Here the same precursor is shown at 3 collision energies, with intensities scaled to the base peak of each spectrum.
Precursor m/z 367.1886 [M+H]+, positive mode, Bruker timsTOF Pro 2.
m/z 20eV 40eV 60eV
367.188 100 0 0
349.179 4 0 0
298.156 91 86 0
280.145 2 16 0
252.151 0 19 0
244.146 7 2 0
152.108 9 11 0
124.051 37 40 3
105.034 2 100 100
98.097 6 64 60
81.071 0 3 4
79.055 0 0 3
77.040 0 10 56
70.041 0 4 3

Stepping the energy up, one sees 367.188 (C19H23N6O2+) lose its lead to 105.034 (C7H5O+).
{"formula": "C19H22N6O2", "smiles": "C(=O)(CCn1cncn1)N1CCCCCC1c1noc(-c2ccccc2)n1"}
